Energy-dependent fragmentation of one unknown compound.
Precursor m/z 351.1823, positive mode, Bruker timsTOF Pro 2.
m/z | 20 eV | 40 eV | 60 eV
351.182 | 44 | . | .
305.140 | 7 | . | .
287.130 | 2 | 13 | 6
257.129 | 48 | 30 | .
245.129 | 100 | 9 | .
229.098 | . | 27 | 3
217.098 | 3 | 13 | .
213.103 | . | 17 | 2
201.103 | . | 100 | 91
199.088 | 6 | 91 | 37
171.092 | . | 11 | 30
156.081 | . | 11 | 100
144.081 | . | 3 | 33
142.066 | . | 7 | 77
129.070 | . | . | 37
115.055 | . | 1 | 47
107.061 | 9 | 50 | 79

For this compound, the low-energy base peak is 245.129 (C14H17N2O2+) and the high-energy base peak is 156.081 (C11H10N+).
1. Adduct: [M+H]+
2. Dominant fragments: 287.130 C18H15N4+, 257.129 C15H17N2O2+, 245.129 C14H17N2O2+, 229.098 C13H13N2O2+, 217.098 C12H13N2O2+, 213.103 C13H13N2O+, 201.103 C12H13N2O+, 199.088 C12H11N2O+
3. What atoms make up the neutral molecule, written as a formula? C20H22N4O2
4. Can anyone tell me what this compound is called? ethyl 4-methyl-2-{methyl[2-(pyrazin-2-yl)ethyl]amino}quinoline-3-carboxylate
5. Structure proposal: CCOC(=O)c1c(N(C)CCc2cnccn2)nc2ccccc2c1C
